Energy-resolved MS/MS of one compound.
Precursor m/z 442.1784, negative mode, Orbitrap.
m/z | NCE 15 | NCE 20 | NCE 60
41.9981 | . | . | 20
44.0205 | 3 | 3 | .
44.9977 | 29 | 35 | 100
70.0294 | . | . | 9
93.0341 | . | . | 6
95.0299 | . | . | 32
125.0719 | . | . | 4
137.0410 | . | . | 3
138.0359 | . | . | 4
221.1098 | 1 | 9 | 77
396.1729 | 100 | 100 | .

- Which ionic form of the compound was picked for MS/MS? [M+HCOO]-
- Exercise: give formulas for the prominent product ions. 396.1729 C22H23FN3O3-; 221.1098 C12H14FN2O-; 95.0299 C6H4F-; 41.9981 CNO-
- Best-fit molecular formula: C22H24FN3O3
- Identify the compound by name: 4-fluoro-N-[1-(2,3,4,5-tetrahydro-1,4-benzoxazepine-5-carbonyl)piperidin-4-yl]benzamide
- Which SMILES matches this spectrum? O=C(NC1CCN(C(=O)C2NCCOc3ccccc32)CC1)c1ccc(F)cc1
